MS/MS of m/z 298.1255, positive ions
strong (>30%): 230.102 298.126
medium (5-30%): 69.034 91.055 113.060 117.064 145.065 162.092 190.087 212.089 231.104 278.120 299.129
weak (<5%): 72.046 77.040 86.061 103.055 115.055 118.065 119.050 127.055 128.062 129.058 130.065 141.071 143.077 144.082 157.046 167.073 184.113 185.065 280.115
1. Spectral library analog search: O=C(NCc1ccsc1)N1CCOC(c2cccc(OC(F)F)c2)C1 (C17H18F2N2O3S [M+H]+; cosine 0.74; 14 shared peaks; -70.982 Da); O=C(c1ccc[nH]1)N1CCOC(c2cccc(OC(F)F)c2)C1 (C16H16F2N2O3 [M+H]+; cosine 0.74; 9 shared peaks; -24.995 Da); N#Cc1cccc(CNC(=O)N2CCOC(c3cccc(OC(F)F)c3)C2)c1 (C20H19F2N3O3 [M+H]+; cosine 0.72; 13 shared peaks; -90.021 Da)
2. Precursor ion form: [M+H]+
3. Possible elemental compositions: C15H17F2NO3 (+1.9 ppm), C15H20FNO2S (-5.6 ppm), C9H20ClN5O4 (-7.3 ppm), C8H20FN7S2 (-7.9 ppm); 27 CHNOPSFCl formulas within 10 ppm
4. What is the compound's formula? C15H17F2NO3
5. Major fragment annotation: 230.102 C11H14F2NO2+, 212.089 C11H12F2NO+, 190.087 C11H12NO2+, 113.060 C6H9O2+, 69.034 C4H5O+
6. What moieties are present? amide, benzene ring, morpholine
7. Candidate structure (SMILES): C1CC1C(=O)N1CCOC(c2cccc(OC(F)F)c2)C1
8. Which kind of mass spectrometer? Bruker timsTOF Pro 2
9. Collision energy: stepped 20/40/60 eV
10. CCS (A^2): 165.5
